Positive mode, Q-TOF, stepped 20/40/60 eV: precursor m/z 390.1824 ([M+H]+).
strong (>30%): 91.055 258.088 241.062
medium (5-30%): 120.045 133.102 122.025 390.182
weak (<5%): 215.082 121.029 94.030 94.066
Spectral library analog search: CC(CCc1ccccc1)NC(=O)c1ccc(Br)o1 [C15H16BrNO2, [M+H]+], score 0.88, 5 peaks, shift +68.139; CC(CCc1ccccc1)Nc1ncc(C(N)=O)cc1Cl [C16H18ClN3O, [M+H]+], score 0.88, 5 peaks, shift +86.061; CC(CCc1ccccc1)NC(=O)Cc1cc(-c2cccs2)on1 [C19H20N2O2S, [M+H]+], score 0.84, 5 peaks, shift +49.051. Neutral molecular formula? C23H23N3O3. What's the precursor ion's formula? C23H24N3O3+. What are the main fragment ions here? 258.088 C13H12N3O3+; 241.062 C13H9N2O3+; 91.055 C7H7+. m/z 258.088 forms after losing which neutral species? C10H12. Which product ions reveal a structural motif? 91.055 = benzyl/tropylium. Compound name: 6-oxo-N-{4-[(1-phenylbutyl)carbamoyl]phenyl}-1,6-dihydropyridine-3-carboxamide. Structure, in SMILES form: CCCC(NC(=O)c1ccc(NC(=O)c2ccc(=O)[nH]c2)cc1)c1ccccc1.
